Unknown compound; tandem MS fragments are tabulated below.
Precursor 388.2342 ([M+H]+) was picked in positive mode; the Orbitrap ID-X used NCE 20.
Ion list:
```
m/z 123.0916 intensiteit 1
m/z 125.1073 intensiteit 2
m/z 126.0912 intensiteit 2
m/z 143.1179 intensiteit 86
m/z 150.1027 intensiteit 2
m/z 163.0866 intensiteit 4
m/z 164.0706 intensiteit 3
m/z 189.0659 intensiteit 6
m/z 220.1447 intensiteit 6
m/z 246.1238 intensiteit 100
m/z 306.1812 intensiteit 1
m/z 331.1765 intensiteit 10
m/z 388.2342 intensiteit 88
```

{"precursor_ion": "C20H30N5O3+", "formula": "C20H29N5O3", "groups": "amide, lactam, piperidine, imidazole", "smiles": "C1(C(=O)N2CCCC(CC(N)=O)C2)CCC(=O)N(C2CC2)C1c1cncn1C"}
